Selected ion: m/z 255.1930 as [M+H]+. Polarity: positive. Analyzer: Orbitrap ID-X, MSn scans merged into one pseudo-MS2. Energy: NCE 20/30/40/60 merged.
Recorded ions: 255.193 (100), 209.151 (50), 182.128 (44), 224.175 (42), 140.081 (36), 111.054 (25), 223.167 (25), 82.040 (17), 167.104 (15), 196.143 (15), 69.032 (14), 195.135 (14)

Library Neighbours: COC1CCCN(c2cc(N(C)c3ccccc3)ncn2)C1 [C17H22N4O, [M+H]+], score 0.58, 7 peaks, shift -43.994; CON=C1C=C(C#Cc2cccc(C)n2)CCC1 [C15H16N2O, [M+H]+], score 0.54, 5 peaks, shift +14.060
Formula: C11H22N6O
Fragments: 224.175 C10H20N6+, 223.167 C10H19N6+, 209.151 C9H17N6+, 195.135 C8H15N6+, 167.104 C6H11N6+, 140.081 C4H8N6+
Neutral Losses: CH4O (methanol) to 223.167
Smiles: c1(N(C)OC)nc(NCCC)nc(NCCC)n1
